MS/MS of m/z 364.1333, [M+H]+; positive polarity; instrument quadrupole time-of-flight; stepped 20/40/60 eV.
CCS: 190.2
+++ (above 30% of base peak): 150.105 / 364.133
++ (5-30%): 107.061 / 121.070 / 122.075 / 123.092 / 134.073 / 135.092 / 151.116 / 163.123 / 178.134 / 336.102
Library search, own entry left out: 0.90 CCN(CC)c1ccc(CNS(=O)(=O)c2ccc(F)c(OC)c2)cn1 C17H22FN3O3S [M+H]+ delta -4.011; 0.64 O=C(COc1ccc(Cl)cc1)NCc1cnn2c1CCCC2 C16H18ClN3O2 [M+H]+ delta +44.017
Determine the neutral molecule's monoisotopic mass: 363.1253
So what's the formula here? C17H21N3O4S
Putative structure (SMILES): CCN(CC)c1ccc(CNS(=O)(=O)c2cccc3c2OCO3)cn1
So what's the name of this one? N-{[6-(diethylamino)pyridin-3-yl]methyl}-1,3-dioxaindane-4-sulfonamide
